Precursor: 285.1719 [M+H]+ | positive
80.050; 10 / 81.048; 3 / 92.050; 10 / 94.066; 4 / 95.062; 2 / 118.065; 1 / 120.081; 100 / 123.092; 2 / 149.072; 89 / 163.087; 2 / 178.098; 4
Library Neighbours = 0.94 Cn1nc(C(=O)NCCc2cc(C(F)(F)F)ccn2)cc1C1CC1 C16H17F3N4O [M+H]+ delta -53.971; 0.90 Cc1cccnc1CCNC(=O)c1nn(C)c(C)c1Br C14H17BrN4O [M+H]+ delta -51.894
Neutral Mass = 284.1637
Formula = C16H20N4O
Fragments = 178.098 C9H12N3O+, 149.072 C8H9N2O+, 120.081 C8H10N+, 94.066 C6H8N+, 92.050 C6H6N+, 80.050 C5H6N+
Smiles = n1cccc(C)c1CCNC(=O)c1cc(C2CC2)n(C)n1
Instrument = Bruker timsTOF Pro 2
Collision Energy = 40 eV
Ccs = 174.2
